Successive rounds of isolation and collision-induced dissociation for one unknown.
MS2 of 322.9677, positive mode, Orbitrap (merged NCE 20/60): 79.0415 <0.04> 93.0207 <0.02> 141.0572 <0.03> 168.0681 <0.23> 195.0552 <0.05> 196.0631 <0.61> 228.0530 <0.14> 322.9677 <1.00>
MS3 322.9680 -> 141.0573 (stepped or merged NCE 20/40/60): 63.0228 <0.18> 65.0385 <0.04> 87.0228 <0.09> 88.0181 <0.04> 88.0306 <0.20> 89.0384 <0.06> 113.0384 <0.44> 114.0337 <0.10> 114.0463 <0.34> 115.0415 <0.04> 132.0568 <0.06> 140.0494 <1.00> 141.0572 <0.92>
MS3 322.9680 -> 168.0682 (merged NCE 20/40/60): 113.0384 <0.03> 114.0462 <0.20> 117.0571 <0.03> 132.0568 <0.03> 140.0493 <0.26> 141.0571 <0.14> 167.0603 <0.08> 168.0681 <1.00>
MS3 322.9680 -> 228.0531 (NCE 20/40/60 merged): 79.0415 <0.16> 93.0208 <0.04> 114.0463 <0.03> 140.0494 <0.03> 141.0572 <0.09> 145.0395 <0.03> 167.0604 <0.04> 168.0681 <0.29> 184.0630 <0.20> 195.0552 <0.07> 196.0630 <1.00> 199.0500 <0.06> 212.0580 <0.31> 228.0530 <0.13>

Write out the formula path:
C12H8IN2O+ -(CIO)-> C11H8N2+
{"adduct": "[M+H]+", "formula": "C12H7IN2O", "smiles": "Ic1ccc(-c2nc3ncccc3o2)cc1"}
